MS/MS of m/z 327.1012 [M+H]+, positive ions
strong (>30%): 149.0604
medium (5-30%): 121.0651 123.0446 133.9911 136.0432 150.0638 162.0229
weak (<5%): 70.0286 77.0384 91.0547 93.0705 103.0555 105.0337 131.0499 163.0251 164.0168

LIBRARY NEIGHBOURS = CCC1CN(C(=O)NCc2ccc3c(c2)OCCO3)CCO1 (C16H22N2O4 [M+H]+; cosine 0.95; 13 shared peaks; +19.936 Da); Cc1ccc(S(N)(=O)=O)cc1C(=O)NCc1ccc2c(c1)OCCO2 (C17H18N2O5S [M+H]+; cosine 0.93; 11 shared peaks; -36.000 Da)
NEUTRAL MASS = 326.0936
FORMULA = C14H18N2O5S
PRECURSOR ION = C14H19N2O5S+
FRAGMENTS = 162.0229 C5H8NO3S+, 149.0604 C9H9O2+, 136.0432 C4H10NO2S+, 133.9911 C3H4NO3S+, 123.0446 C7H7O2+, 121.0651 C8H9O+, 77.0384 C6H5+, 70.0286 C3H4NO+
DIAGNOSTIC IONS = 77.0384 = phenyl
GROUPS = sulfone, urea, benzene ring
SMILES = O=C(NCc1ccc2c(c1)OCCO2)N1CCS(=O)(=O)CC1
INSTRUMENT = Bruker timsTOF Pro 2
COLLISION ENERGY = 40 eV
CCS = 176.7
